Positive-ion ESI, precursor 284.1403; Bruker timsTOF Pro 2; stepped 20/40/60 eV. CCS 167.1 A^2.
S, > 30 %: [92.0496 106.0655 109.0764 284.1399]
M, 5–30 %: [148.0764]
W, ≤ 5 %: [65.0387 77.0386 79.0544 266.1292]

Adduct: [M+H]+
Neutral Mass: 283.1321
Precursor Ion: C16H18N3O2+
Fragments: 148.0764 C9H10NO+; 109.0764 C6H9N2+; 106.0655 C7H8N+; 92.0496 C6H6N+; 77.0386 C6H5+
Diagnostic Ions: 77.0386 = phenyl
Formula: C16H17N3O2
Rdbe: 10
Groups: amide; benzene ring; pyridine
Smiles: CC(=O)Nc1ccc(CC(=O)Nc2cc(C)ccn2)cc1
